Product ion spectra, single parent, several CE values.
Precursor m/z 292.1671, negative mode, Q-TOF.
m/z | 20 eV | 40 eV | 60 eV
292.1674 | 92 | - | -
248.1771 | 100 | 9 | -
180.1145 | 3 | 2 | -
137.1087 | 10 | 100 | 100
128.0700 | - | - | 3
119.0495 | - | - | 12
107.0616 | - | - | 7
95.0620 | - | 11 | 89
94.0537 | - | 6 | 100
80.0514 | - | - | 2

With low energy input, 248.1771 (C14H22N3O-) is the prominent product ion; with high energy input, 94.0537 (C5H6N2-) is.
adduct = [M-H]-
formula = C15H23N3O3
smiles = CCCn1nc(C)c(C(=O)N2CCCC(C(=O)O)C2)c1C
